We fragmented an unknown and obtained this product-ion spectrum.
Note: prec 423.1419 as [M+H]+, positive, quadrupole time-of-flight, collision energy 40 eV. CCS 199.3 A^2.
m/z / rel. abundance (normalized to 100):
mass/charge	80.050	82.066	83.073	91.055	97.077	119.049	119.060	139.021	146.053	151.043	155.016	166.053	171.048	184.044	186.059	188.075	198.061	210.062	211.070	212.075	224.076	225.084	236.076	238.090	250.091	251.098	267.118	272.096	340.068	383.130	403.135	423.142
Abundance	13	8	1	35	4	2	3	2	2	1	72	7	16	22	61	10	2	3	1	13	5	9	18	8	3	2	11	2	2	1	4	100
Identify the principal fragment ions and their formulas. 236.076 C10H8F2N5+, 186.059 C6H6F2N5+, 184.044 C6H4F2N5+. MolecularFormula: C18H20F2N6O2S. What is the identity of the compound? N-[3-(difluoromethyl)-[1,2,4]triazolo[4,3-b]pyridazin-6-yl]-1-(4-methylbenzenesulfonyl)piperidin-4-amine. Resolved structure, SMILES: Cc1ccc(S(=O)(=O)N2CCC(Nc3ccc4nnc(C(F)F)n4n3)CC2)cc1.
